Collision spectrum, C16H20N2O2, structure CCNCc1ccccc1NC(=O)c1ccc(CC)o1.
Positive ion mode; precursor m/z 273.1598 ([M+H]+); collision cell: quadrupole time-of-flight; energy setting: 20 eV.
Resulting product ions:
strong (>30%): 132.0448 [C8H6NO+] 172.0766 [C11H10NO+] 228.1026 [C14H14NO2+]
medium (5-30%): 130.0657 [C9H8N+] 200.1081 [C13H14NO+] 273.1610 [C16H21N2O2+]
weak (<5%): 184.1128 [C13H14N+]
